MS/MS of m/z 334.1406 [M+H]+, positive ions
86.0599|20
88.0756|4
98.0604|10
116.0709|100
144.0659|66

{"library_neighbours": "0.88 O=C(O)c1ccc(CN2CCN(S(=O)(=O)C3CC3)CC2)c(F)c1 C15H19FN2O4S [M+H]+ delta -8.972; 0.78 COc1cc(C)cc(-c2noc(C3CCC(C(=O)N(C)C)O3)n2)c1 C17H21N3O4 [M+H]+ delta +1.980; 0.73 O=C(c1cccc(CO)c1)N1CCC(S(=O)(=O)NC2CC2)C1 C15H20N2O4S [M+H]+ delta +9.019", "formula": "C16H19N3O5", "fragments": "144.0659 C6H10NO3+; 116.0709 C5H10NO2+; 98.0604 C5H8NO+; 88.0756 C4H10NO+; 86.0599 C4H8NO+", "name": "4-{[3-(3-methoxy-4-methylphenyl)-1,2,4-oxadiazol-5-yl]methyl}morpholine-3-carboxylic acid", "smiles": "COc1cc(-c2noc(CN3CCOCC3C(=O)O)n2)ccc1C", "instrument": "Bruker timsTOF Pro 2", "collision_energy": "40 eV", "ccs": "181.9"}
